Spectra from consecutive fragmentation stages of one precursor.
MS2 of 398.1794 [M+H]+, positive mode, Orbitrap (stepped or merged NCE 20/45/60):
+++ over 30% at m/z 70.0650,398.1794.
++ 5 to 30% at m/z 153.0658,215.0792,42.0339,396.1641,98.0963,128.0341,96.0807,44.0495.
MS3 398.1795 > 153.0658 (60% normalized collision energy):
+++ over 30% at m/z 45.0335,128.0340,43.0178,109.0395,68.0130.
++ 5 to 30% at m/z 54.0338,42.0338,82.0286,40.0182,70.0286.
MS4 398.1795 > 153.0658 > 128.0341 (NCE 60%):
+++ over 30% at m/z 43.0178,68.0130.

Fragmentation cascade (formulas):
C18H23F3N5O2+ -(C11H14F3N3)-> C7H9N2O2+
So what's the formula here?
C18H22F3N5O2
Structure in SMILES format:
Cc1cnc(C(=O)N2CCn3c(C(F)(F)F)nc(C4CCN(C)CC4)c3C2)o1
